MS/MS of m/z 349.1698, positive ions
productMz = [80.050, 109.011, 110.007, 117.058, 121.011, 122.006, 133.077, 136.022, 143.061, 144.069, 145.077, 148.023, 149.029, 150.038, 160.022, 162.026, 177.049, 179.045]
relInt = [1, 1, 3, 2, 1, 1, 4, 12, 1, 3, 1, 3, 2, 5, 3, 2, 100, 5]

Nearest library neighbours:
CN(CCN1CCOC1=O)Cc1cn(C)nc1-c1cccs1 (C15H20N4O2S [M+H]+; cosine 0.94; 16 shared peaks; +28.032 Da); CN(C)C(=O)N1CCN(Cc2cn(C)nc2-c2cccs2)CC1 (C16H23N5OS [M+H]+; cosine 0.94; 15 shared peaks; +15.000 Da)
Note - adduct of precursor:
[M+H]+
Elemental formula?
C17H24N4O2S
Write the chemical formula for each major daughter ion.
177.049 C9H9N2S+; 144.069 C9H8N2+; 133.077 C8H9N2+
What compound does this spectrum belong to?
ethyl N-(1-{[1-methyl-3-(thiophen-2-yl)-1H-pyrazol-4-yl]methyl}piperidin-3-yl)carbamate
What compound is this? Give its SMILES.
C1CCC(NC(=O)OCC)CN1Cc1cn(C)nc1-c1cccs1
MS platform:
Bruker timsTOF Pro 2
Collision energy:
40 eV
Collision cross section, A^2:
181.7
